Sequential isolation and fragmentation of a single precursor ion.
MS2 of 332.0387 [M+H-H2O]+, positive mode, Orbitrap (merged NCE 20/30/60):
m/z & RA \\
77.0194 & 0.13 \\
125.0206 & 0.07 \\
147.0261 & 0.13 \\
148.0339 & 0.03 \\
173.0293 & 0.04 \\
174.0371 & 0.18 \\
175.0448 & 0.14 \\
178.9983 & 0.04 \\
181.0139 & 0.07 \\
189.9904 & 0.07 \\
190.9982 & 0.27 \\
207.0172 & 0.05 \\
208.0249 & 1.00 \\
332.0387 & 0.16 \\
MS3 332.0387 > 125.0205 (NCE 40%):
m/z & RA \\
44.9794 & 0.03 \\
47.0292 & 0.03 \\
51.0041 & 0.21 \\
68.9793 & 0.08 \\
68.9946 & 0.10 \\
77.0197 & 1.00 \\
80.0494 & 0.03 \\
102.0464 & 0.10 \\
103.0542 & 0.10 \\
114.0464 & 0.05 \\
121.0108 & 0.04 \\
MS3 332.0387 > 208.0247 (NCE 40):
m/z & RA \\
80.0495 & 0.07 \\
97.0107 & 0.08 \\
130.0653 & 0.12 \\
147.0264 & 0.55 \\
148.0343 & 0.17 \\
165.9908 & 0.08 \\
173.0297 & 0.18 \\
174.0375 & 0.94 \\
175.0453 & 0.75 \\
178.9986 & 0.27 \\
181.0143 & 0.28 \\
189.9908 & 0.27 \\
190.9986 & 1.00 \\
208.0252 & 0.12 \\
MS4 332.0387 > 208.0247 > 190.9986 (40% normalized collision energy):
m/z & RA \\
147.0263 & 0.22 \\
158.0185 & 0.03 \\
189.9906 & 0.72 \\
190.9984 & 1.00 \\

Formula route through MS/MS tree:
C14H13F3NOS2+ -(C10H9NS2)-> C4H4F3O+
C14H13F3NOS2+ -(C4H3F3O)-> C10H10NS2+ -(H3N)-> C10H7S2+
FORMULA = C14H14F3NO2S2
SMILES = O=C(CCC(F)(F)F)NCC(O)c1ccc(-c2ccsc2)s1
